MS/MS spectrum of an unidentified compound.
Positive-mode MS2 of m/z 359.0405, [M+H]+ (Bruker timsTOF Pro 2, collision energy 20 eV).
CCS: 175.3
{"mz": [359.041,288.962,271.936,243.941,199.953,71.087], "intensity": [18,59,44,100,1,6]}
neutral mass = 358.0328
precursor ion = C14H17BrFN2O3+
fragments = 288.962 C9H7BrFN2O3+; 271.936 C9H4BrFNO3+; 243.941 C8H4BrFNO2+; 71.087 C5H11+
formula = C14H16BrFN2O3
rdbe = 7
groups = amide, benzene ring, aryl fluoride, aryl bromide
smiles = CC(C)C(C)NC(=O)Cn1c(=O)oc2cc(Br)c(F)cc21
